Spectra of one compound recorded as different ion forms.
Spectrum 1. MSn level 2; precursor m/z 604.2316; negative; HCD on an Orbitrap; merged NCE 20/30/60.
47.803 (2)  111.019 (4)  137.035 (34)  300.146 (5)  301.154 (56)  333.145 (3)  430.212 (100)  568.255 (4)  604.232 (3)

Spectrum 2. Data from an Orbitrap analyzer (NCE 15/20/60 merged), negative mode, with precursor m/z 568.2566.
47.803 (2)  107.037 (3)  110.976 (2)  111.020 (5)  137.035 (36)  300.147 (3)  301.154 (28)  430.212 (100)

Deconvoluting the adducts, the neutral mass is 569.2622 from 604.2316 as [M+Cl]-; 569.2639 from 568.2566 as [M-H]-.
1. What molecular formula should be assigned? C32H35N5O5
2. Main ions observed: from the [M+Cl]- precursor, 568.255 C32H34N5O5-; 137.035 C6H5N2O2-
3. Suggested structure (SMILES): COc1ccc(C2(CNC(=O)C(Cc3c[nH]c4ccccc34)NC(=O)Nc3ccc([N+](=O)[O-])cc3)CCCCC2)cc1
4. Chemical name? ML-18
